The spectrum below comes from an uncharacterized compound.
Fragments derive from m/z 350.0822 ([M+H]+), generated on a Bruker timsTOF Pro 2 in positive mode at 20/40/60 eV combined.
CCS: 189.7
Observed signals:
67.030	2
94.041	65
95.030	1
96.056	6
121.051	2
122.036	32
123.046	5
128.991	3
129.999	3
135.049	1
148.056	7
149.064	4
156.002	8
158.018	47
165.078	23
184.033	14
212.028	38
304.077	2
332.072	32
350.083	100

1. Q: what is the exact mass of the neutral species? 349.0742
2. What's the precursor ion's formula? C15H14ClFN5O2+
3. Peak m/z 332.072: C15H12ClFN5O+
4. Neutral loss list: H2O (water) to 332.072
5. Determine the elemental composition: C15H13ClFN5O2
6. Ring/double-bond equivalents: 11
7. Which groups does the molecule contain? amide; lactam; aniline nitrogen; benzene ring; aryl fluoride; aryl chloride
8. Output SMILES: C1(NC(=O)c2nccnc2N)CCN(c2ccc(Cl)c(F)c2)C1=O
